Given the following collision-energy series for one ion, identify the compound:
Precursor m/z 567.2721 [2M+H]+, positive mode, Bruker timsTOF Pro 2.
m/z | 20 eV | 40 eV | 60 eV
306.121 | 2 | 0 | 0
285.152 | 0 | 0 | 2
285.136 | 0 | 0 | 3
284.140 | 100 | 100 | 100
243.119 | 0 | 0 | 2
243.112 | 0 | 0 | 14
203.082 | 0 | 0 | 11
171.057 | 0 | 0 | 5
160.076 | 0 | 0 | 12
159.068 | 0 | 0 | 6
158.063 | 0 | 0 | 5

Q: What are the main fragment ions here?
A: 284.140 C16H18N3O2+; 243.112 C14H15N2O2+; 203.082 C11H11N2O2+; 160.076 C10H10NO+
Q: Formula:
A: C16H17N3O2
Q: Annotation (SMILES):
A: CCC(CC#N)NC(=O)c1cc(=O)c2ccccc2n1C
